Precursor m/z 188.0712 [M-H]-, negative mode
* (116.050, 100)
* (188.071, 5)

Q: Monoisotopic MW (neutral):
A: 189.0790
Q: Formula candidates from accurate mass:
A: C6H12ClN5 (+1.9 ppm), C11H11NO2 (-2.7 ppm), C6H11F4NO (+4.2 ppm)
Q: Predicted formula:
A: C11H11NO2
Q: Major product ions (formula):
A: 116.050 C8H6N-
Q: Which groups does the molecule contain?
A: carboxylic acid; benzene ring; indole
Q: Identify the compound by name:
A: 3-(1H-indol-1-yl)propanoic acid
Q: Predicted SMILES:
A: O=C(O)CCn1ccc2ccccc21
Q: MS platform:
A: Orbitrap ID-X, MSn scans merged into one pseudo-MS2
Q: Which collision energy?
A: NCE 15/20/40/60 merged
